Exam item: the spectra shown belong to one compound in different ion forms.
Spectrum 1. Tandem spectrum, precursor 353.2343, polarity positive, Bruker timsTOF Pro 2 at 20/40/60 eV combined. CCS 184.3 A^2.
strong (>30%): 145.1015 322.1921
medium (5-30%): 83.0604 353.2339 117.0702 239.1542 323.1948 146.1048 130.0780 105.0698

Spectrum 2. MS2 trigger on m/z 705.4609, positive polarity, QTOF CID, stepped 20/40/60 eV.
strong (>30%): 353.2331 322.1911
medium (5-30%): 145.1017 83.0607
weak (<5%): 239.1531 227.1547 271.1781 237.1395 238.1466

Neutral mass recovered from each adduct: 352.2270 from 353.2343 as [M+H]+; 352.2268 from 705.4609 as [2M+H]+.
Question: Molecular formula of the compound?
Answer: C21H28N4O
Question: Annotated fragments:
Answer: from the [M+H]+ precursor, 322.1921 C20H24N3O+, 239.1542 C16H19N2+, 145.1015 C11H13+, 117.0702 C9H9+, 83.0604 C4H7N2+
Question: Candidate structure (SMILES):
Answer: CN1C(=O)CCC(NCc2ccc3c(c2)CCCC3)C1c1nccn1C
